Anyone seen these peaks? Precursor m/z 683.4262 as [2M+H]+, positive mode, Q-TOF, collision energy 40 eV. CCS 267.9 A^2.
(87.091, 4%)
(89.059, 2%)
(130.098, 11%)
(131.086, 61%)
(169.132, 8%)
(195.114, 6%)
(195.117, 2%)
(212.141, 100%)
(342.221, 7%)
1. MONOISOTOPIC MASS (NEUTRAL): 341.2103
2. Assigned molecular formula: C20H27N3O2
3. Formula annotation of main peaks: 212.141 C10H18N3O2+, 195.114 C10H15N2O2+, 169.132 C9H17N2O+, 131.086 C10H11+, 130.098 C5H12N3O+
4. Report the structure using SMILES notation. CC1Cc2ccccc2C1NC(=O)N1CCN(C(=O)C2CCC2)CC1
